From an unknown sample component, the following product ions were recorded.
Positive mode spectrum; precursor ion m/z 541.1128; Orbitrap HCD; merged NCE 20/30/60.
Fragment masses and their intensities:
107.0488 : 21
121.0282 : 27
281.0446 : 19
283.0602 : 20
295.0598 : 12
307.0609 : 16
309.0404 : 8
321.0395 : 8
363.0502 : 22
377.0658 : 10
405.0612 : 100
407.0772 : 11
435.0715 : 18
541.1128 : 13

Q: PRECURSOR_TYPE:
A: [M+H-H2O]+
Q: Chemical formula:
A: C30H22O11
Q: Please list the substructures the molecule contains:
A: ketone; phenol; alcohol; benzene ring
Q: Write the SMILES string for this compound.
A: O=C1c2c(O)cc(O)cc2OC12c1c(cc(O)c3c1OC(c1ccc(O)cc1)C(O)C3)OC2(O)c1ccc(O)cc1
